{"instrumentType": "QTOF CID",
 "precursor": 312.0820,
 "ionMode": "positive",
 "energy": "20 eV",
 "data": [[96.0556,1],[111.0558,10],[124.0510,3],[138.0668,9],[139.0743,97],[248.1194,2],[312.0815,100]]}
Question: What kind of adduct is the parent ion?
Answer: [M+H]+
Question: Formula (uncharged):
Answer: C13H14FN3O3S
Question: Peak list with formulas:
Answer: 124.0510 C5H6N3O+; 111.0558 C5H7N2O+
Question: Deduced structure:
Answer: COc1cnc(N(C)S(=O)(=O)c2cccc(F)c2C)nc1
Question: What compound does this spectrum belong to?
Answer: 3-fluoro-N-(5-methoxypyrimidin-2-yl)-N,2-dimethylbenzene-1-sulfonamide
